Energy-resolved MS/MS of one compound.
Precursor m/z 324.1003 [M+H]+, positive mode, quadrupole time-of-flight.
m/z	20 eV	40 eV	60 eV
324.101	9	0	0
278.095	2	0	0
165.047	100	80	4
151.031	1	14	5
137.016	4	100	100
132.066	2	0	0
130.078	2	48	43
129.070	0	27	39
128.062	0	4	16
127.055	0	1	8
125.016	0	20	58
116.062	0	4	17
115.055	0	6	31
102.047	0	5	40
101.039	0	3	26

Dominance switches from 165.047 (C10H10Cl+) to 137.016 (C8H6Cl+) across the collision energy range.
Fragment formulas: 165.047 C10H10Cl+; 151.031 C9H8Cl+; 137.016 C8H6Cl+; 130.078 C10H10+; 129.070 C10H9+; 128.062 C10H8+; 125.016 C7H6Cl+; 116.062 C9H8+. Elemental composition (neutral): C16H18ClNO4. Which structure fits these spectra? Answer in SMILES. O=C(O)C1CN(C(=O)C2(c3ccc(Cl)cc3)CCC2)CCO1. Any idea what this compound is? 4-[1-(4-chlorophenyl)cyclobutanecarbonyl]morpholine-2-carboxylic acid.
